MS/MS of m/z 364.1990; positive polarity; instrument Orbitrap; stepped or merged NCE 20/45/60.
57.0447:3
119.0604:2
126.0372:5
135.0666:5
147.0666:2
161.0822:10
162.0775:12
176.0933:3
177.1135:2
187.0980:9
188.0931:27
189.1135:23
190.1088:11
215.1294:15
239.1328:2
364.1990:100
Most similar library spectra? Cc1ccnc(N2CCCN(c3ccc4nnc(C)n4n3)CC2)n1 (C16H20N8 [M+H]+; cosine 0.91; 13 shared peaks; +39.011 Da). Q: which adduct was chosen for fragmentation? [M+H]+. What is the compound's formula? C18H21N9. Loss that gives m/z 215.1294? C6H7N5. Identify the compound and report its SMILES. c1cnc(N2CCCN(c3ccc4nnc(C)n4n3)CC2)c2cc(C)nn12.
